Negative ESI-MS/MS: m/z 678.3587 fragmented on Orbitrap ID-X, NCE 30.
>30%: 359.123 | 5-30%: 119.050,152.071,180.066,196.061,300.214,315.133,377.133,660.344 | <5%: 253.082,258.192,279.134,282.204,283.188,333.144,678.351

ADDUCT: [M-H]-
FORMULA: C30H49N9O9
FRAGMENTS: 300.214 C12H26N7O2-, 258.192 C11H24N5O2-, 180.066 C9H10NO3-, 152.071 C8H10NO2-, 119.050 C8H7O-
CLASS: Carboxylic acids and derivatives / Amino acids, peptides, and analogues
SMILES: CC(C)C(NC(=O)C(CC(=O)O)NC(=O)C(CCCCN)NC(=O)C(N)CCCN=C(N)N)C(=O)NC(Cc1ccc(O)cc1)C(=O)O
NAME: Thymopentin
